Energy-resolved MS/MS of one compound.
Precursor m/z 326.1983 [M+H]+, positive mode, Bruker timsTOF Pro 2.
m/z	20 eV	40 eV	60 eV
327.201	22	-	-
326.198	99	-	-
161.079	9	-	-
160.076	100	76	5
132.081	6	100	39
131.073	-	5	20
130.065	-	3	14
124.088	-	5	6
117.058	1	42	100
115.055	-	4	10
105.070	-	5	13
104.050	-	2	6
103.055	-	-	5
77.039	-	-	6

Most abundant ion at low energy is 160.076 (C10H10NO+); at high energy it is 117.058 (C8H7N+).
- Write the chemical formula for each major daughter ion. 160.076 C10H10NO+; 132.081 C9H10N+; 131.073 C9H9N+; 130.065 C9H8N+; 117.058 C8H7N+; 115.055 C9H7+
- Anyone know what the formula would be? C18H23N5O
- Structure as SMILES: Cc1nc(C2CC2)ccc1C(=O)N(C)Cc1nnc(C2CC2)n1C
